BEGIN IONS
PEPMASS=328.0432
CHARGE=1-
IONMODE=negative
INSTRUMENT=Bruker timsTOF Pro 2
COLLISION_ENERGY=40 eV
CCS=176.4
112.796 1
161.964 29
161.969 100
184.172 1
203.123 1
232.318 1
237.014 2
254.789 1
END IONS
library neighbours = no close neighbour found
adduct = [M-H]-
neutral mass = 329.0504
candidate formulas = C12H15N3O4S2 (+0.2 ppm), C12H12F5NO2S (-1.3 ppm), C15H14F3NS2 (-4.6 ppm), C12H18ClF2NOS2 (+5.6 ppm); 85 CHNOPSFCl formulas within 10 ppm
formula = C12H15N3O4S2
fragments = 161.969 C4H4NO2S2-
rdbe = 7
smiles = Cc1noc(C2CCC(CNS(=O)(=O)c3cccs3)O2)n1
